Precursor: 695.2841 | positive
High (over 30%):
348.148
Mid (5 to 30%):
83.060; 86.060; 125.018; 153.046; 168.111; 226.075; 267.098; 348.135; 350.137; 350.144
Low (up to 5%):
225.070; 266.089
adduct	[2M+H]+
formula	C18H22ClN3O2
rdbe	9
smiles	CC(Cc1cccc(Cl)c1)C(=O)N1CCOC(c2cnn(C)c2)C1
name	3-(3-chlorophenyl)-2-methyl-1-[2-(1-methyl-1H-pyrazol-4-yl)morpholin-4-yl]propan-1-one
instrument	Bruker timsTOF Pro 2
collision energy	stepped 20/40/60 eV
